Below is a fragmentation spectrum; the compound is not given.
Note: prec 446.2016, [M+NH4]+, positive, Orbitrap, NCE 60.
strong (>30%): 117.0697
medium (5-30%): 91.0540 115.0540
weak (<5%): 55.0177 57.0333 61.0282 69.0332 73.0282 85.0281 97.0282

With [M+NH4]+ as the ion type, we get M = 446.2016 - 18.0338 = 428.1678.
How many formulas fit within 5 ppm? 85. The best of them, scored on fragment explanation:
C14H21FN10O5 -0.6 ppm, 100%
C20H28O10 -1.1 ppm, 100%
C25H30ClO2P +1.4 ppm, 100%
C17H20N10O4 +2.0 ppm, 100%
Fragment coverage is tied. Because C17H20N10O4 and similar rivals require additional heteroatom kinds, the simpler C20H28O10 is chosen (-1.1 ppm; RDBE 7).
Which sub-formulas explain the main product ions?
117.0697 C9H9+, loss of C11H23NO10
115.0540 C9H7+, loss of C11H25NO10
91.0540 C7H7+, loss of C13H25NO10; benzyl/tropylium
85.0281 C4H5O2+, loss of C16H27NO8
57.0333 C3H5O+, loss of C17H27NO9
Everything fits Rosarin, C20H28O10, SMILES OCC1OC(OCC2OC(OCC=Cc3ccccc3)C(O)C(O)C2O)C(O)C1O.
What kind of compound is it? Fatty acyl glycosides
Which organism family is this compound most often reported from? Crassulaceae
